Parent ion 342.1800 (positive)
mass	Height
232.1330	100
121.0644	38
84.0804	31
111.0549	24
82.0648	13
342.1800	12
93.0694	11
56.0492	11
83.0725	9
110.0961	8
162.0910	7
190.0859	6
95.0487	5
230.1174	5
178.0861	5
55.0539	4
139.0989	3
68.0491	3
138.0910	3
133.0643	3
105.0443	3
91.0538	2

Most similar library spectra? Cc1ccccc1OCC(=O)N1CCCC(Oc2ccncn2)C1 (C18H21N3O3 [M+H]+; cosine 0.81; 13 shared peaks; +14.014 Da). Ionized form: [M+H]+. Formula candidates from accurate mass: C14H24ClN7O (-1.1 ppm), C19H23N3O3 (-3.6 ppm), C17H22F3N3O (+3.6 ppm); 22 CHNOPSFCl formulas within 5 ppm. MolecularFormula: C19H23N3O3. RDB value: 10. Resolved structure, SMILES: Cc1cnc(OC2CCN(C(=O)C(C)Oc3ccccc3)CC2)nc1. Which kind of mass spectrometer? Orbitrap ID-X. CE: stepped or merged NCE 15/20/60.
